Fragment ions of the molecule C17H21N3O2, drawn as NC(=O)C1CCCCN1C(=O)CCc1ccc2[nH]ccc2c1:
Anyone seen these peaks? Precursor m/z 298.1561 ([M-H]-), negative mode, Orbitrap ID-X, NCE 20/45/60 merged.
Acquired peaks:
41.003 (3)[C2HO-] 41.998 (15)[CNO-] 127.087 (57)[C6H11N2O-] 170.060 (17)[C11H8NO-] 298.155 (100)[C17H20N3O2-]
